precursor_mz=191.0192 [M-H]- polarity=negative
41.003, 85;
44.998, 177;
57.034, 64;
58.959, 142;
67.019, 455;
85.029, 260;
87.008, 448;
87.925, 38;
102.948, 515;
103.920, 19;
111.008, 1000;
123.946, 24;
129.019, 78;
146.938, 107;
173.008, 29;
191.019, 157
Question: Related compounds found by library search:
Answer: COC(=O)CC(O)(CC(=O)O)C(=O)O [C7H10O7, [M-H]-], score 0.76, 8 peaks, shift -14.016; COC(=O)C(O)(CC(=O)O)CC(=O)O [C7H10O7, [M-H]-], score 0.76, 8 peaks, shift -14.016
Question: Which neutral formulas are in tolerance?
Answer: C7H7ClF2N2 (-0.6 ppm), C6H8O7 (-2.7 ppm), C5H3F3N4O (+3.0 ppm), C7H9FO3S (+4.3 ppm)
Question: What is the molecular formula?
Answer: C6H8O7
Question: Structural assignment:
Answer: O=C(O)CC(O)(CC(=O)O)C(=O)O
Question: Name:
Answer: citric acid
Question: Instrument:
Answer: Orbitrap ID-X, MSn scans merged into one pseudo-MS2
Question: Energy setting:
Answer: stepped or merged NCE 20/30/40/60
